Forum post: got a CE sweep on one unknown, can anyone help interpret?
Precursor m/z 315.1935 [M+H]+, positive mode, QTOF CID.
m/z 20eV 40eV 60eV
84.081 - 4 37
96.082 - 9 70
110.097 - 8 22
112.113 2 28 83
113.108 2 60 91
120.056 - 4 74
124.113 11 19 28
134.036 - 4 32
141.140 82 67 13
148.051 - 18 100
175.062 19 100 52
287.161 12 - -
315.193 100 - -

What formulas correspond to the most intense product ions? 287.161 C14H19N6O+; 175.062 C8H7N4O+; 141.140 C8H17N2+; 134.036 C6H4N3O+; 124.113 C8H14N+; 120.056 C6H6N3+; 113.108 C6H13N2+; 112.113 C7H14N+. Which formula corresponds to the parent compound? C16H22N6O. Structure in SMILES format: CN1CCCC2C1CCN2C(=O)c1c[nH]nc1-c1cnn(C)c1.
